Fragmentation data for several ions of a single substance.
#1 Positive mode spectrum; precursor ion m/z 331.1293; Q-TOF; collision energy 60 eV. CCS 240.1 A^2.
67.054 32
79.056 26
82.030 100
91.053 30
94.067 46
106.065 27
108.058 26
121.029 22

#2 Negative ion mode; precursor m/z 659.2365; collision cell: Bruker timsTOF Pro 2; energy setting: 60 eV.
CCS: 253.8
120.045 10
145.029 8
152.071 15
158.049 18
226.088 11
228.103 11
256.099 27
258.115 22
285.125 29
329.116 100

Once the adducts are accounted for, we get 330.1220 from 331.1293 as [M+H]+, 330.1219 from 659.2365 as [2M-H]-.
{"formula": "C17H18N2O5", "fragments": "from the [2M-H]- precursor, 329.116 C17H17N2O5-, 285.125 C16H17N2O3-, 256.099 C15H14NO3-, 158.049 C9H6N2O-, 152.071 C8H10NO2-", "smiles": "Cc1cc(C2(NC(=O)c3cccc(C(=O)O)c3)CCOCC2)on1"}
